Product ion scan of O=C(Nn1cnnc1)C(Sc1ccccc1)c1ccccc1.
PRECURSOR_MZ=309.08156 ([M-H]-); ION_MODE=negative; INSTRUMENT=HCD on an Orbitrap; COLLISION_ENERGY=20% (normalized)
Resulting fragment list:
309.08112 (1.000)
68.02491 (0.368)
200.06972 (0.364)
159.06704 (0.124)
109.01127 (0.082)
199.05824 (0.035)
